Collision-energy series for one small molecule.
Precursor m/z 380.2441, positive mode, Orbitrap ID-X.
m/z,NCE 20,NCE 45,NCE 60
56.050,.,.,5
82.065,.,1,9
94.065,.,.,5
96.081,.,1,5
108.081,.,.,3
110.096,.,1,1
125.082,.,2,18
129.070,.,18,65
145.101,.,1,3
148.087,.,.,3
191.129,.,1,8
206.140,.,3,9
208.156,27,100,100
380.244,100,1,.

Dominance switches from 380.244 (C22H30N5O+) to 208.156 (C10H18N5+) across the collision energy range.
adduct: [M+H]+
fragments: 208.156 C10H18N5+; 129.070 C10H9+; 125.082 C5H9N4+
formula: C22H29N5O
smiles: O=C(CC1CCc2ccccc2C1)N1CCC(c2nnc3n2CCNC3)CC1
